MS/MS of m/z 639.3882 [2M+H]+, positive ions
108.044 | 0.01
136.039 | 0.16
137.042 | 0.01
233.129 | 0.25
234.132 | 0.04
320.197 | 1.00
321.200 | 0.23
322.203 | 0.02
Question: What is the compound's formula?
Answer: C17H25N3O3
Question: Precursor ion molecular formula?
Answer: C34H51N6O6+
Question: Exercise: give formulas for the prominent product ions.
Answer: 320.197 C17H26N3O3+; 233.129 C13H17N2O2+; 136.039 C7H6NO2+
Question: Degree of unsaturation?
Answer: 7
Question: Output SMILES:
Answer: Cn1ccc(C(=O)N2CCC(CN3CCOCC3)CC2)cc1=O
Question: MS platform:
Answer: Bruker timsTOF Pro 2
Question: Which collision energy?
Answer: stepped 20/40/60 eV
Question: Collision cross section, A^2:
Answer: 257.7
